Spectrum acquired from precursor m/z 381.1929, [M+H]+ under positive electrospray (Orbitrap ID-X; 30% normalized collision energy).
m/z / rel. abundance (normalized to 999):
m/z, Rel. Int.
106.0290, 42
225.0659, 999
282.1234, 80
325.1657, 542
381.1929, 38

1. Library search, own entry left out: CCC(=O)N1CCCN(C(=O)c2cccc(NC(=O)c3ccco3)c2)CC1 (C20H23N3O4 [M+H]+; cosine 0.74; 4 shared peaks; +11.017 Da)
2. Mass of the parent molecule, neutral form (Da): 380.1848
3. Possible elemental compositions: C10H27ClF2N8O3 (-1.7 ppm), C21H24N4O3 (+2.1 ppm), C13H28F4N4O2S (-3.4 ppm), C9H24F4N10S (+3.7 ppm); 35 CHNOPSFCl formulas within 5 ppm
4. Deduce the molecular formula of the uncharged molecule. C21H24N4O3
5. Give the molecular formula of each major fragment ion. 325.1657 C18H21N4O2+, 282.1234 C16H16N3O2+, 225.0659 C13H9N2O2+
6. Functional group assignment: amide, benzene ring, pyridine
7. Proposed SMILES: CCC(=O)N1CCCN(C(=O)c2cccc(NC(=O)c3cccnc3)c2)CC1
8. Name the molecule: N-[3-(4-propanoyl-1,4-diazepane-1-carbonyl)phenyl]pyridine-3-carboxamide
